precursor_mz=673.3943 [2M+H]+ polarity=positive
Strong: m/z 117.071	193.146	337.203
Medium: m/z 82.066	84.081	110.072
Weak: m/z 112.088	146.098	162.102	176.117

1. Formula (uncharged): C20H24N4O
2. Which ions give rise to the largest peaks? 337.203 C20H25N4O+, 193.146 C10H17N4+, 117.071 C9H9+, 110.072 C5H8N3+, 84.081 C5H10N+
3. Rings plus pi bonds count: 11
4. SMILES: c12ccccc1C(C(=O)N1CCC(Nc3ccc(C)nn3)CC1)CC2
5. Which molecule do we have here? N-[1-(2,3-dihydro-1H-indene-1-carbonyl)piperidin-4-yl]-6-methylpyridazin-3-amine
6. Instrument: Bruker timsTOF Pro 2
7. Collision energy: 60 eV
8. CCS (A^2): 251.6
